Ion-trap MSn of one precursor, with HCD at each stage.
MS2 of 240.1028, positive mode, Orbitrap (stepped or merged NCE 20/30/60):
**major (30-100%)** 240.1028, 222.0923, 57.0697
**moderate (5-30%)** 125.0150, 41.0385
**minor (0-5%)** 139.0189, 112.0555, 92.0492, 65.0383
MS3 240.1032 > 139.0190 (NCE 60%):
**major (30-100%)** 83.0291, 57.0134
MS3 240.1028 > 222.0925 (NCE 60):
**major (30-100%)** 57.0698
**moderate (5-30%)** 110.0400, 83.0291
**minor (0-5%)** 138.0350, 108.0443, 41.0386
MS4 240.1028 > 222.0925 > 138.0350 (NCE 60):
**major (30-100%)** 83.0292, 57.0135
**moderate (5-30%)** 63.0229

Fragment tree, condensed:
C12H15FNO3+ -(C5H11NO)-> C7H4FO2+
C12H15FNO3+ -(H2O)-> C12H13FNO2+ -(C5H8O)-> C7H5FNO+
Adduct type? [M+H]+. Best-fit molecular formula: C12H14FNO3. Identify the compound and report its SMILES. CC(C)(C)C(=O)Nc1ccc(F)c(C(=O)O)c1.
